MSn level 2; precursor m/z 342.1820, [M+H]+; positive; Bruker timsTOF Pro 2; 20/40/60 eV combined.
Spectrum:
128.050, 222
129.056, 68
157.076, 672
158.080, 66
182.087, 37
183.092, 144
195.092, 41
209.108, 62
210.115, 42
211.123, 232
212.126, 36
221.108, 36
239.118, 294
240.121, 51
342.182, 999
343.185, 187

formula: C19H23N3O3
smiles: CCOC(=O)CNC(=O)C1CCN(c2ccc3ccccc3n2)CC1
